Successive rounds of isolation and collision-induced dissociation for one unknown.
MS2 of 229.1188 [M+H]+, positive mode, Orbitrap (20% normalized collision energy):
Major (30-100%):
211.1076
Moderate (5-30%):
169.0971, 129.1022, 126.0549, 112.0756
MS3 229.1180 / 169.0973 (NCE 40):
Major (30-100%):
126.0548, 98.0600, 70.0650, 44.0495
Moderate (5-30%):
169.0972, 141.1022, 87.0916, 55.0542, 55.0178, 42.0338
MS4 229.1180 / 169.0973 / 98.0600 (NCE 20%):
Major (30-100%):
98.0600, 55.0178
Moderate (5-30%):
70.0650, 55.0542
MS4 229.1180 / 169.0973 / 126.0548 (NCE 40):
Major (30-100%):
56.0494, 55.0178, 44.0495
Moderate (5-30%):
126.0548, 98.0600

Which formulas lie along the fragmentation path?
C10H17N2O4+, minus C2H4O2 gives C8H13N2O2+, minus C3H5NO gives C5H8NO+
C10H17N2O4+, minus C2H4O2 gives C8H13N2O2+, minus C2H5N gives C6H8NO2+
FORMULA: C10H16N2O4
SMILES: CC(=O)N1CCN(C(=O)CCC(=O)O)CC1
